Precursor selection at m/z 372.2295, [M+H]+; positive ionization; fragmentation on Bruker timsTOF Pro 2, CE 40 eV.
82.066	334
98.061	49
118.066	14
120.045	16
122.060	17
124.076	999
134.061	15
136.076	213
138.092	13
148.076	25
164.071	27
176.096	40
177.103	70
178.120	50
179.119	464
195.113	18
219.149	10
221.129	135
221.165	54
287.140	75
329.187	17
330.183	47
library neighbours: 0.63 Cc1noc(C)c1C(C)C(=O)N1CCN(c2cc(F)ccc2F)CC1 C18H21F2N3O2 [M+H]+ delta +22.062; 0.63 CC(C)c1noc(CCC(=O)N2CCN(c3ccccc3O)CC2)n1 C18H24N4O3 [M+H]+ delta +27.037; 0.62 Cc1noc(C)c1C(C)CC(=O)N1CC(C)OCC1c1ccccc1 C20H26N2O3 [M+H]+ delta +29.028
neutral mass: 371.2209
formula: C21H29N3O3
fragments: 221.129 C12H17N2O2+, 179.119 C10H15N2O+, 136.076 C8H10NO+, 124.076 C7H10NO+, 82.066 C5H8N+
smiles: c1(OC(C)C)ccccc1N1CCN(C(=O)C(C)c2c(C)noc2C)CC1
